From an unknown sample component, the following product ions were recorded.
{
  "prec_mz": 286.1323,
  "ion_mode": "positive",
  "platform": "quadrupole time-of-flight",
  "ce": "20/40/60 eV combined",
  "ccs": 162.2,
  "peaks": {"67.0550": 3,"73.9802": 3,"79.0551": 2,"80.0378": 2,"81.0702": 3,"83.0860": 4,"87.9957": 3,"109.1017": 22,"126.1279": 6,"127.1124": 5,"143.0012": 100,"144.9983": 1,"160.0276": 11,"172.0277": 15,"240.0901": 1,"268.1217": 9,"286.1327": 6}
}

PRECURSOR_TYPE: [M+H]+
From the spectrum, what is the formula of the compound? C13H20ClN3O2
Inferred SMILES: Cn1ncc(Cl)c1C(=O)NCC1CCOC(C)(C)C1
